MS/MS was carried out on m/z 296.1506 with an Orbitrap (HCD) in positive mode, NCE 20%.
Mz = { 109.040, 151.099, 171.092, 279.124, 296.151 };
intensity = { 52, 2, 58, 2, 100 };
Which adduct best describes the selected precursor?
[M+H]+
Give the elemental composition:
C16H17N5O
Determine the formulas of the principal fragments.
171.092 C11H11N2+, 109.040 C5H5N2O+
Structure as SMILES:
Cn1nccc1C(=O)NCCc1cnn(-c2ccccc2)c1
